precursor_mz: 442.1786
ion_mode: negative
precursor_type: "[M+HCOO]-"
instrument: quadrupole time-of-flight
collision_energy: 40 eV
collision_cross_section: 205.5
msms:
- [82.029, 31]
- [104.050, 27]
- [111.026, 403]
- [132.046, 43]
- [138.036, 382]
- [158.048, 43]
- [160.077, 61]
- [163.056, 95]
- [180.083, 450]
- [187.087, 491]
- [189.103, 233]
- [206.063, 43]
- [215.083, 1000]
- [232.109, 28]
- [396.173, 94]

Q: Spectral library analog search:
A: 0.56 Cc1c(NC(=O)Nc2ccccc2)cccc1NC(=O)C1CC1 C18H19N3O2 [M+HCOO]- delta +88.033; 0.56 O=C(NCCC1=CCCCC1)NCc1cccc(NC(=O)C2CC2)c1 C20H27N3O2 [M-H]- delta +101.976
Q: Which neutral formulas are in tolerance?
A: C22H24FN3O3 (+0.6 ppm), C16H29ClFN3O5 (+6.1 ppm), C19H28FN3O3S (-7.9 ppm); 88 CHNOPSFCl formulas within 10 ppm
Q: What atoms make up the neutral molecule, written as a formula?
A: C22H24FN3O3
Q: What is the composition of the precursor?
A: C23H25FN3O5-
Q: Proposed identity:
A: N-cyclopropyl-3-({[(9-fluoro-2,3,4,5-tetrahydro-1-benzoxepin-5-yl)carbamoyl]amino}methyl)benzamide
Q: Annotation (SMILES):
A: O=C(NCc1cccc(C(=O)NC2CC2)c1)NC1CCCOc2c(F)cccc21
